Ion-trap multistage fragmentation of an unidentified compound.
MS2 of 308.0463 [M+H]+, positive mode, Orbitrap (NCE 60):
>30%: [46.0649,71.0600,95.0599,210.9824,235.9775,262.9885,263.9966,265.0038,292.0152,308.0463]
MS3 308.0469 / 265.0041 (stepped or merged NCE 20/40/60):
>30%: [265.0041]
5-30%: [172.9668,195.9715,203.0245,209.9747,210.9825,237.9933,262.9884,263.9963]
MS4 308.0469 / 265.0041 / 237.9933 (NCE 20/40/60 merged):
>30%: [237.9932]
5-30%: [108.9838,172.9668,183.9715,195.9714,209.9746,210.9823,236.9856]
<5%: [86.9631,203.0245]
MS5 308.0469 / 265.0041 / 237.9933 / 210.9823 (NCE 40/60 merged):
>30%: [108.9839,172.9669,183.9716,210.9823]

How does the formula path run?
C13H12Cl2N5+, minus C2H5N gives C11H7Cl2N4+, minus CHN gives C10H6Cl2N3+, minus CHN gives C9H5Cl2N2+
Q: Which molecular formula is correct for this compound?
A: C13H11Cl2N5
Q: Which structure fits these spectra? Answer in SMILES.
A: n1cnc(N(C)C)c2cnn(-c3ccc(Cl)c(Cl)c3)c12
